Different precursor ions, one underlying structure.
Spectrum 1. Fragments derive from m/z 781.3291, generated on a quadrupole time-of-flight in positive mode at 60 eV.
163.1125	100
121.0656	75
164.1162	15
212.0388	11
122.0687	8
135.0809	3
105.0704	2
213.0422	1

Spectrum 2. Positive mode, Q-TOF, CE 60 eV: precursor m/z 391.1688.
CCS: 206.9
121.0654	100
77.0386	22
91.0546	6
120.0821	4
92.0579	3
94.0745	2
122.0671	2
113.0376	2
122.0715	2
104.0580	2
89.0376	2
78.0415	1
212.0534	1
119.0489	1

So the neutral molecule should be 390.1609 from 781.3291 as [2M+H]+, 390.1615 from 391.1688 as [M+H]+.
1. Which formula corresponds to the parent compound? C20H26N2O4S
2. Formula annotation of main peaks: from the [2M+H]+ precursor, 212.0388 C9H10NO3S+; 163.1125 C11H15O+; 135.0809 C9H11O+; 121.0656 C8H9O+
3. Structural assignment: CNS(=O)(=O)c1ccc(C)c(C(=O)NCc2ccc(OCCC)cc2C)c1
4. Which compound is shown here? 2-methyl-N-[(2-methyl-4-propoxyphenyl)methyl]-5-(methylsulfamoyl)benzamide
